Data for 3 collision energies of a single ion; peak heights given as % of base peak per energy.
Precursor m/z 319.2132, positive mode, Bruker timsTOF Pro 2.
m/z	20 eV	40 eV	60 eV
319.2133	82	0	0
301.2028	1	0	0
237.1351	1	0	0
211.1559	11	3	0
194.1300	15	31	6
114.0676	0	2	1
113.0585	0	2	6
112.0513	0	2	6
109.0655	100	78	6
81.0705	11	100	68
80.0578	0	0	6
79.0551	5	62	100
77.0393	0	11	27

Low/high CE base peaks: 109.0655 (C7H9O+) / 79.0551 (C6H7+).
{"adduct": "[M+H]+", "formula": "C17H26N4O2", "smiles": "CC(C(=O)NC1CCCCC1Cc1n[nH]c(=O)n1C)=C1CCC1"}
